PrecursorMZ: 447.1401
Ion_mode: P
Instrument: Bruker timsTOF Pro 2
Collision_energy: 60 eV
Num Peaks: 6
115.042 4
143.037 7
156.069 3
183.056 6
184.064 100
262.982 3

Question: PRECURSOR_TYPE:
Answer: [M+H]+
Question: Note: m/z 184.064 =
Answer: C11H8N2O+
Question: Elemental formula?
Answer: C21H27BrN4O2
Question: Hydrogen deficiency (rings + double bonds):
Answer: 10
Question: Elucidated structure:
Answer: Cc1cc(C(=O)N2CCCC(C3CC(N)CCO3)C2)nn1-c1ccc(Br)cc1
Question: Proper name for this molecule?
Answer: 2-{1-[1-(4-bromophenyl)-5-methyl-1H-pyrazole-3-carbonyl]piperidin-3-yl}oxan-4-amine
